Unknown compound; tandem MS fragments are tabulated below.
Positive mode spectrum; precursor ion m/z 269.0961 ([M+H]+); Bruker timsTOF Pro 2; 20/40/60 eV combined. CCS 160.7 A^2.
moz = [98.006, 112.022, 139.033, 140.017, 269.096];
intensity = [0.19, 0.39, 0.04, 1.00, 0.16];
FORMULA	C12H16N2O3S
SMILES	O=C(CCc1nccs1)NC1CCC(C(=O)O)C1
NAME	(1R,3S)-3-[3-(1,3-thiazol-2-yl)propanamido]cyclopentane-1-carboxylic acid
